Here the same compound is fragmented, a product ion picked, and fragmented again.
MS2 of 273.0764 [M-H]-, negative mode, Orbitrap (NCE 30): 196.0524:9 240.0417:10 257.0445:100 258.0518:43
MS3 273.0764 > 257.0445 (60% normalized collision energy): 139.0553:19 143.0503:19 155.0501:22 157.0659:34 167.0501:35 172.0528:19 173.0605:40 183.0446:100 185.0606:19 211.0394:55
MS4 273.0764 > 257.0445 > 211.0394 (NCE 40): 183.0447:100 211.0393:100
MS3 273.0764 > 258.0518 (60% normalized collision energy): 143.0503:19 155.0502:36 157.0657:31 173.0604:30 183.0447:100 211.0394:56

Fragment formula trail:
C15H13O5- -(CH4)-> C14H9O5- -(CH2O2)-> C13H7O3-
C15H13O5- -(CH3)-> C14H10O5-
1. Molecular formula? C15H14O5
2. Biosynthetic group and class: Shikimates and Phenylpropanoids > Stilbenoids > Monomeric stilbenes
3. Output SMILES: COc1c(O)cc(C=Cc2cc(O)cc(O)c2)cc1O
4. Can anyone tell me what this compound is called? (E)-4-Methoxystilbene-3,3',5,5'-tetrol
5. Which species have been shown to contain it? Yucca schidigera, Yucca periculosa
